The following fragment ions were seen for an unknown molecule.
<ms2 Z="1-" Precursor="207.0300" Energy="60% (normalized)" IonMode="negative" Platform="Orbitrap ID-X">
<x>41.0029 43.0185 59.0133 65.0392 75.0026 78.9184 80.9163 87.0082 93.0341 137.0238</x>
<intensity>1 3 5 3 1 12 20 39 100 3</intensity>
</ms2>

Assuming [M-H]-, subtracting the adduct gives 207.0300 + 1.0073 = 208.0373 Da for the neutral.
5 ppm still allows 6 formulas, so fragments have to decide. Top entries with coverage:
C10H8O5 +0.5 ppm, 82%
C8H10F2O2S +1.5 ppm, 82%
C5H9ClN4O3 +4.6 ppm, 29%
C7H9FO6 -5.0 ppm, 81%
Candidate C10H8O5 preferred (+0.5 ppm, RDBE 7); candidates such as C8H10F2O2S achieve the same coverage only with more heteroatom kinds.
Product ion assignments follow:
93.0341 C6H5O-, loss of C4H2O4
87.0082 C3H3O3-, loss of C7H4O2
65.0392 C5H5-, loss of C5H2O5
59.0133 C2H3O2-, loss of C8H4O3; acetate or sugar cross-ring ion
43.0185 C2H3O-, loss of C8H4O4
ID: O=C(C)C(=O)Oc1ccccc1C(=O)O  FORMULA: C10H8O5
